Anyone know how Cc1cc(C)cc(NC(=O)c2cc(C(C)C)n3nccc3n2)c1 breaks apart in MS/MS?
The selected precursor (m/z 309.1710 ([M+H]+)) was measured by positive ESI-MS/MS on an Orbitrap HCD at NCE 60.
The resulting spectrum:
{[65.0382, 117], [67.0538, 519], [68.0239, 100], [94.0395, 603], [99.0912, 128], [105.0695, 187] [C8H9+], [118.0396, 119] [C6H4N3+], [124.0863, 94], [160.0869, 95] [C9H10N3+], [178.0972, 999]}
